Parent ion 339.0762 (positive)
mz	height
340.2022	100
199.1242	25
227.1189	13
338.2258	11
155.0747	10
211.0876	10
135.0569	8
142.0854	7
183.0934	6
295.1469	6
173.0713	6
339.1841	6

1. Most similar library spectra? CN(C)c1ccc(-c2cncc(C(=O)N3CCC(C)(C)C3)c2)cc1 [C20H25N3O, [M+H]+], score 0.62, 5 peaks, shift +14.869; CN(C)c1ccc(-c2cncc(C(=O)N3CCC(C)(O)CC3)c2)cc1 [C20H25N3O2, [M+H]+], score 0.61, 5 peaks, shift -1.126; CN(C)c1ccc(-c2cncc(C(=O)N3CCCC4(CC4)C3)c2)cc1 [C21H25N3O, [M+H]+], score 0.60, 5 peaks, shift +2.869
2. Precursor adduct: [M+H]+
3. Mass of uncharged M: 338.0685
4. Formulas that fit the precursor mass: C13H14N4O5S (+1.3 ppm), C7H17Cl2FN6O4 (+5.0 ppm), C12H17Cl2FN4O2 (-6.9 ppm), C9H15F5N4S2 (+9.2 ppm); 112 CHNOPSFCl formulas within 10 ppm
5. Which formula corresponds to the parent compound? C13H14N4O5S
6. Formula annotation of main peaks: 135.0569 C7H7N2O+
7. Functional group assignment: carboxylic acid, amide, aniline nitrogen, sulfonamide, benzene ring, imidazole
8. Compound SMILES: Cn1cnc(S(=O)(=O)Nc2ccc(C(=O)NCC(=O)O)cc2)c1
9. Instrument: Bruker timsTOF Pro 2
10. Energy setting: 20/40/60 eV combined
11. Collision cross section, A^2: 195.0
